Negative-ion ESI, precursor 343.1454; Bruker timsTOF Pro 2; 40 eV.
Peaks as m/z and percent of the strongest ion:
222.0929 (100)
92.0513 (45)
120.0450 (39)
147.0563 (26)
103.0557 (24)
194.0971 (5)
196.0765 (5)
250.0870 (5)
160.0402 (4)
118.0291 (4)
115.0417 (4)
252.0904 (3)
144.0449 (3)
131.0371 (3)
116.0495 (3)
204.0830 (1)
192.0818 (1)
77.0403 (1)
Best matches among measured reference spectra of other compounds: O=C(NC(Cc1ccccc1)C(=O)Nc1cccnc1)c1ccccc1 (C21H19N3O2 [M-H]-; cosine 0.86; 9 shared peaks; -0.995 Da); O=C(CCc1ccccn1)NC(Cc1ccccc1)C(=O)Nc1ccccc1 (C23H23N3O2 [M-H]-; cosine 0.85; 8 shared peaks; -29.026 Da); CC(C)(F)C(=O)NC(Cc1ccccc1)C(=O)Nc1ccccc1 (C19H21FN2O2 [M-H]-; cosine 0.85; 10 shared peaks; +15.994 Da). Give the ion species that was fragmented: [M-H]-. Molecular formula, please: C22H20N2O2. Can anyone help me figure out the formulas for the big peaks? 222.0929 C15H12NO-; 120.0450 C7H6NO-; 92.0513 C6H6N-. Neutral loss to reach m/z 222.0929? C7H7NO. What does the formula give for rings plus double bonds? 14. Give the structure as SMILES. O=C(NC(Cc1ccccc1)C(=O)Nc1ccccc1)c1ccccc1. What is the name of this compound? N,3-diphenyl-2-(phenylformamido)propanamide.
